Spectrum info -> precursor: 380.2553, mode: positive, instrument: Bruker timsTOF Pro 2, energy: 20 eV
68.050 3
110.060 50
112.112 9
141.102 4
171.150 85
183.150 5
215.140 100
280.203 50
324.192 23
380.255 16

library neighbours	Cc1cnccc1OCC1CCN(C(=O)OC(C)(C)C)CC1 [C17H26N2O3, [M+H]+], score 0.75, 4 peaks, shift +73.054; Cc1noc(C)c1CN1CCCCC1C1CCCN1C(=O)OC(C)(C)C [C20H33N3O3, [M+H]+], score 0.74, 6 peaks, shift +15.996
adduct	[M+H]+
candidate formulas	C13H30F5N7 (-0.7 ppm), C20H33N3O4 (+2.4 ppm), C15H34ClN7O2 (+4.7 ppm), C20H34ClN5 (-5.9 ppm), C16H35FN5O2P (-8.5 ppm); 28 CHNOPSFCl formulas within 10 ppm
formula	C20H33N3O4
neutral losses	C4H8 (butene) to 324.192, C5H8O2 (a Boc group, as isobutene + CO2) to 280.203
rdbe	6
groups	amide, carbamate
smiles	N(C)(Cc1c(C)noc1C)C(=O)C1(NC(=O)OC(C)(C)C)CCC(C)CC1
name	tert-butyl N-(1-{[(3,5-dimethyl-1,2-oxazol-4-yl)methyl](methyl)carbamoyl}-4-methylcyclohexyl)carbamate
